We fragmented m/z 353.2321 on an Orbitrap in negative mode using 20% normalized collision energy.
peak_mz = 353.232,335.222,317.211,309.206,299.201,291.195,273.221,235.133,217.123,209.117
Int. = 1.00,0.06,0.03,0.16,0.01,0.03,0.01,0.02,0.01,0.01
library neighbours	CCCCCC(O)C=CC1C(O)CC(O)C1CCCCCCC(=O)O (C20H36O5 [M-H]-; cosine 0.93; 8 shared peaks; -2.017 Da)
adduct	[M-H]-
formula	C20H34O5
fragments	335.222 C20H31O4-; 309.206 C18H29O4-; 291.195 C18H27O3-
smiles	CCCCCC(O)C=CC1C(O)CC(O)C1CC=CCCCC(=O)O
name	(Z)-7-[(1R,3R,5S)-3,5-dihydroxy-2-[(E,3S)-3-hydroxyoct-1-enyl]cyclopentyl]hept-5-enoic acid
reported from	Larix sibirica, Homo sapiens, Allium sativum and others
